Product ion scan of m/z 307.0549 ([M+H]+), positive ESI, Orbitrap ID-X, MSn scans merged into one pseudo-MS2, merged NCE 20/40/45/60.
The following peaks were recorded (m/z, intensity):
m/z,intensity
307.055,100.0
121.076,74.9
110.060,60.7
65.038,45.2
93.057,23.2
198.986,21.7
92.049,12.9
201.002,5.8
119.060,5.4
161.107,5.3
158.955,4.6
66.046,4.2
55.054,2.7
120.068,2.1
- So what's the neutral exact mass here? 306.0480
- What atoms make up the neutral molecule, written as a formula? C13H15BrN4
- Fragment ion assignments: 121.076 C7H9N2+; 93.057 C6H7N+; 65.038 C5H5+
- To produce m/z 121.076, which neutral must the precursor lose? C6H7BrN2
- Annotation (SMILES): Brc1cnn(CC2CN(Cc3ccccn3)C2)c1
- So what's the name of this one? 2-({3-[(4-bromo-1H-pyrazol-1-yl)methyl]azetidin-1-yl}methyl)pyridine
